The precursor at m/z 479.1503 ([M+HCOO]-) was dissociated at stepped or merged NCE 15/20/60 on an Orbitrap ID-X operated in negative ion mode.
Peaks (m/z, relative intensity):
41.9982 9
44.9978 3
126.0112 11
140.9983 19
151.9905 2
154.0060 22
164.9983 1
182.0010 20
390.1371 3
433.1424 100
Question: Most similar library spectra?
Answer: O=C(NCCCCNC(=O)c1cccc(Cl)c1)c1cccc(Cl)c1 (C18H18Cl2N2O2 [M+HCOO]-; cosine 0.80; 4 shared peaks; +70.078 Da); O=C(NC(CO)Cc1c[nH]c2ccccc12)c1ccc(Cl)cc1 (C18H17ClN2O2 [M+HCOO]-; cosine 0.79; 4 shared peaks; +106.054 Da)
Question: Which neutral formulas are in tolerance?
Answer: C21H24ClFN4O3 (0.0 ppm), C24H31ClOS2 (+3.7 ppm), C13H21F2N10O3P (+4.0 ppm), C22H24F6S (+4.2 ppm), C11H25ClF2N10O2S (-4.2 ppm); 111 CHNOPSFCl formulas within 5 ppm
Question: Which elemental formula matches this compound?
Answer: C21H24ClFN4O3
Question: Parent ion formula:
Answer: C22H25ClFN4O5-
Question: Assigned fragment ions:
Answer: 390.1371 C20H22ClFN3O2-; 41.9982 CNO-
Question: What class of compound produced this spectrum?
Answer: N-phenylureas
Question: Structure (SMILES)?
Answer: C(=O)(COc1ccc(Cl)cc1NC(N)=O)N1CCN(Cc2ccc(F)cc2)CC1C
